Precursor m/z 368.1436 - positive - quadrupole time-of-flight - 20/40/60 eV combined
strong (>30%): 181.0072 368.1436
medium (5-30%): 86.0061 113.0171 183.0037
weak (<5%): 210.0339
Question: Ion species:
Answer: [M+H]+
Question: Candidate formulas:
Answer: C10H22N7O6P (-1.6 ppm), C20H21N3O2S (+2.4 ppm), C25H18FNO (-2.5 ppm), C9H23F2N5O6S (+7.1 ppm), C11H22ClF4N5O2 (-9.5 ppm); 85 CHNOPSFCl formulas within 10 ppm
Question: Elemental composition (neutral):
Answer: C20H21N3O2S
Question: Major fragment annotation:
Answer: 181.0072 C7H5N2O2S+, 113.0171 C4H5N2S+
Question: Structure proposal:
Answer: O=C(c1cnc2n(c1=O)CCS2)N1CC(c2ccccc2)C2CCCC21
Question: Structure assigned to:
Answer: 6-{3-phenyl-octahydrocyclopenta[b]pyrrole-1-carbonyl}-2H,3H,5H-[1,3]thiazolo[3,2-a]pyrimidin-5-one
